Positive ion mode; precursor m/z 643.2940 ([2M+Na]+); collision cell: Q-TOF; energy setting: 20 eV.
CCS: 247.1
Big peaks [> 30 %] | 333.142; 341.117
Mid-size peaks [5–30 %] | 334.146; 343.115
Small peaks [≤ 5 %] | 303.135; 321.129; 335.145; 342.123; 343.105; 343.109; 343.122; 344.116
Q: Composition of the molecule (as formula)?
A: C15H22N2O5
Q: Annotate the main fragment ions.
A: 333.142 C15H22N2NaO5+
